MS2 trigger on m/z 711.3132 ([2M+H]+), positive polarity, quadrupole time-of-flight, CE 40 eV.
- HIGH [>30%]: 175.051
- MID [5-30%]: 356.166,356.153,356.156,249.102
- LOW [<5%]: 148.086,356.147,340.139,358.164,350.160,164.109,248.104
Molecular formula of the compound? C19H21N3O4
Main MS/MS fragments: 175.051 C9H7N2O2+; 148.086 C8H10N3+
Elucidated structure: Cc1cccc(OCC(O)CNC(=O)c2ccc3c(c2)[nH]c(=O)n3C)c1
